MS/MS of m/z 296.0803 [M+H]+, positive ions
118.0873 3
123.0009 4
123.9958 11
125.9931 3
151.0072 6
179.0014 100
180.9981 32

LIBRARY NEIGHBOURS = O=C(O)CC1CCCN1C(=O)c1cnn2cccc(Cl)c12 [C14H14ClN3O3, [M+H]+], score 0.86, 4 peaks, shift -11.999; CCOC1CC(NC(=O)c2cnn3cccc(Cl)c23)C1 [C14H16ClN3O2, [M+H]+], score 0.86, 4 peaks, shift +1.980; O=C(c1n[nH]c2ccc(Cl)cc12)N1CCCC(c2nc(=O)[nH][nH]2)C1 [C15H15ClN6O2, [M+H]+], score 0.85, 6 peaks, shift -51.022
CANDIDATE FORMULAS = C12H6FN9 (0.0 ppm), C8H17ClF3N3OS (-0.9 ppm), C13H14ClN3O3 (+2.2 ppm), C10H18Cl2F3NO (+4.3 ppm), C10H18ClN3O3S (-9.2 ppm); 43 CHNOPSFCl formulas within 10 ppm
FORMULA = C13H14ClN3O3
PRECURSOR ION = C13H15ClN3O3+
SMILES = CCOC(=O)CN(C)C(=O)c1n[nH]c2ccc(Cl)cc12
INSTRUMENT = Bruker timsTOF Pro 2
COLLISION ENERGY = 40 eV
CCS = 165.6
